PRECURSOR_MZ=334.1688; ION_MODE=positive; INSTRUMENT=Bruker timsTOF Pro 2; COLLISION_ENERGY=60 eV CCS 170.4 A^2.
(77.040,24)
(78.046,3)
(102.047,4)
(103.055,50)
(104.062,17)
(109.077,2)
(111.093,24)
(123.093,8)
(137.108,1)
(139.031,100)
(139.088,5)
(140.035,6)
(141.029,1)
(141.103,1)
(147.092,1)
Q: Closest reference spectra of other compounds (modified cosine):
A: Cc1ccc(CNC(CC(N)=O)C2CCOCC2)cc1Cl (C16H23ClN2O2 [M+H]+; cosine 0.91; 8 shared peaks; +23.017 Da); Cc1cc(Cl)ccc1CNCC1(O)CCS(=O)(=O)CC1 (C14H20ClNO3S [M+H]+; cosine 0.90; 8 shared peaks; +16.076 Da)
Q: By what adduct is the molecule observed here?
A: [M+H]+
Q: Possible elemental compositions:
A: C13H21F2N5O3 (+0.8 ppm), C18H24ClN3O (+2.2 ppm), C14H28N3O2PS (-7.4 ppm); 35 CHNOPSFCl formulas within 10 ppm
Q: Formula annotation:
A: C18H24ClN3O
Q: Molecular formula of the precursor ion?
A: C18H25ClN3O+
Q: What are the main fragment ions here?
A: 139.088 C7H11N2O+, 139.031 C8H8Cl+, 123.093 C7H11N2+, 111.093 C6H11N2+, 103.055 C8H7+, 102.047 C8H6+, 77.040 C6H5+
Q: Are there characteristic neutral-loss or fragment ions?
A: 77.040 = phenyl
Q: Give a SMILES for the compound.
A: Cc1ccc(CNC2CCOC2c2c(C)nn(C)c2C)cc1Cl
